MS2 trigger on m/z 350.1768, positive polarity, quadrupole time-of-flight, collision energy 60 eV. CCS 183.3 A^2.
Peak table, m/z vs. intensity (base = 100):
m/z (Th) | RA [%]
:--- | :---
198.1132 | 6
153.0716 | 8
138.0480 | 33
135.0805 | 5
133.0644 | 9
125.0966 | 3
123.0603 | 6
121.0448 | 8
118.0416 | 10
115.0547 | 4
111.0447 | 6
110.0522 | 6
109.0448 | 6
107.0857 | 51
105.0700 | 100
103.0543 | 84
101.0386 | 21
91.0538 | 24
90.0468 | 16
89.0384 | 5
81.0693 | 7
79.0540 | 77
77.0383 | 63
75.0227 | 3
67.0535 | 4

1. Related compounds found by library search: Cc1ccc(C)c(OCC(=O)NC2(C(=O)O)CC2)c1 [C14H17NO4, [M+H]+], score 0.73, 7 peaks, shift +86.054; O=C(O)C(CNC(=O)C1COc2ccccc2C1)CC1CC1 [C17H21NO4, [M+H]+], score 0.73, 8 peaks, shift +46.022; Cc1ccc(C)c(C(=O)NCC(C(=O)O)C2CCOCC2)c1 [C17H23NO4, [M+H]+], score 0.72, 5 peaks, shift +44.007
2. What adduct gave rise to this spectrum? [M+H]+
3. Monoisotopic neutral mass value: 349.1689
4. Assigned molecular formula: C19H24FNO4
5. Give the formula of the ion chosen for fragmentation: C19H25FNO4+
6. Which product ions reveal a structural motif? 91.0538 = benzyl/tropylium; 77.0383 = phenyl
7. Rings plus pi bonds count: 8
8. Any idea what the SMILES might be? COc1ccccc1C(CF)NC(=O)C12CCC(C(=O)O)(CC1)CC2
